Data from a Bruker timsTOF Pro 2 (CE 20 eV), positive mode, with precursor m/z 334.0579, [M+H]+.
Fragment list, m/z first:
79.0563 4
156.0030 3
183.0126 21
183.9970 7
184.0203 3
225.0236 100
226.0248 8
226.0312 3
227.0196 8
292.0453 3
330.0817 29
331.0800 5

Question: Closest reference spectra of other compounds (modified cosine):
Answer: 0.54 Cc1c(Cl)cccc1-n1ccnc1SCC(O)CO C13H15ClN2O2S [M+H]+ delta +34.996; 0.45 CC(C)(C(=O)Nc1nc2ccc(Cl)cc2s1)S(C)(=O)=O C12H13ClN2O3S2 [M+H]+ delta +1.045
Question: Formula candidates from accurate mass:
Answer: C8H8F5N5O4 (+2.9 ppm), C13H11ClF3N3O2 (+4.3 ppm), C10H12ClN5O6 (+9.0 ppm); 84 CHNOPSFCl formulas within 10 ppm
Question: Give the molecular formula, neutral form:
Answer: C13H11ClF3N3O2
Question: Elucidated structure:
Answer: Cc1nc(C(NC(=O)C(C)(F)F)c2ccc(Cl)c(F)c2)no1
